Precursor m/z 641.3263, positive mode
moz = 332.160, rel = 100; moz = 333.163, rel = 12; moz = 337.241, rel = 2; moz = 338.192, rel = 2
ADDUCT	[2M+Na]+
FORMULA	C15H23N3O4
INSTRUMENT	Bruker timsTOF Pro 2
COLLISION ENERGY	40 eV
CCS	261.6
